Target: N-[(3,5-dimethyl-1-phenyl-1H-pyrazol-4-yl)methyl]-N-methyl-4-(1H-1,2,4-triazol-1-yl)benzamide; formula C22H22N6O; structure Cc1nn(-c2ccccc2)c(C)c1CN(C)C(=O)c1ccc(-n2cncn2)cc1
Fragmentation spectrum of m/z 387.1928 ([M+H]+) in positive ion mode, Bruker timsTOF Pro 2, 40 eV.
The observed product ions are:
| m/z | rel. int. | ion |
|---|---|---|
| 144.081 | 6 |  |
| 158.097 | 3 |  |
| 168.082 | 3 | C12H10N+ |
| 170.084 | 3 | C11H10N2+ |
| 172.051 | 25 | C9H6N3O+ |
| 185.108 | 100 | C12H13N2+ |
| 387.194 | 3 | C22H23N6O+ |
